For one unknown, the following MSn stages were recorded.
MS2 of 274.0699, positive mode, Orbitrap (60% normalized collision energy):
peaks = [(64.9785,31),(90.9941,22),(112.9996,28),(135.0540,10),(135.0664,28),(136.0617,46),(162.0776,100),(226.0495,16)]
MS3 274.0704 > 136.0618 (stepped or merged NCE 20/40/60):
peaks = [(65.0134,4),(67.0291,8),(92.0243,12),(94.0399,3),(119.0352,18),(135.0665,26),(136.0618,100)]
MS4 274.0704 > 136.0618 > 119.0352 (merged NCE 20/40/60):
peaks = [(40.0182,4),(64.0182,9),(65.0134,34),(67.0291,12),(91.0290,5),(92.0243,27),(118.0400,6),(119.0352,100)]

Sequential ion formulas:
C8H13N5O4P+ -(C3H7O4P)-> C5H6N5+ -(H3N)-> C5H3N4+
adduct	[M+H]+
formula	C8H12N5O4P
smiles	Nc1ncnc2c1ncn2CCOCP(=O)(O)O
name	Adefovir
